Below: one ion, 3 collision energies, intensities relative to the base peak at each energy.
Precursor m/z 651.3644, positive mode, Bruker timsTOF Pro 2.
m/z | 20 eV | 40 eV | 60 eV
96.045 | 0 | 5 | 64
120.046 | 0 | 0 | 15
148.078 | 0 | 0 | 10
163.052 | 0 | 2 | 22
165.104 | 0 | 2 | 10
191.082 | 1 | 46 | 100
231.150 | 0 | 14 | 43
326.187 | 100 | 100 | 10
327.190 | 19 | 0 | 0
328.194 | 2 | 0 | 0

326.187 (C19H24N3O2+) dominates at low energy and 191.082 (C10H11N2O2+) at high energy.
- Ion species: [2M+H]+
- Give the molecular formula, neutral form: C19H23N3O2
- Elucidated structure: O=C(Nc1ccccc1CCC)N1CCC(Oc2cccnc2)C1
